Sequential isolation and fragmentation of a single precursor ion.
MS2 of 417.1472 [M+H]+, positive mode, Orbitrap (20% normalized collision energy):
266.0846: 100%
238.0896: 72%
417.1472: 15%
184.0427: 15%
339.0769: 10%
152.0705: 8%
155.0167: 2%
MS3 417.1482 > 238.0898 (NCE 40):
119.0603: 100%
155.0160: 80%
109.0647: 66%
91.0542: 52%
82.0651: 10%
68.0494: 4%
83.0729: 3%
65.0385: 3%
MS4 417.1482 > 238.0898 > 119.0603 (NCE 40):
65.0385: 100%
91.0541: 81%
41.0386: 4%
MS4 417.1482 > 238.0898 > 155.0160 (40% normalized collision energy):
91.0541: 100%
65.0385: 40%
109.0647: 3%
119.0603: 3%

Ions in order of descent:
C21H25N2O5S+ -(C9H9NO3)-> C12H16NO2S+ -(C5H9N)-> C7H7O2S+
FORMULA	C21H24N2O5S
SMILES	Cc1ccc(S(=O)(=O)N2CCC(C(=O)Nc3ccc4c(c3)OCCO4)CC2)cc1
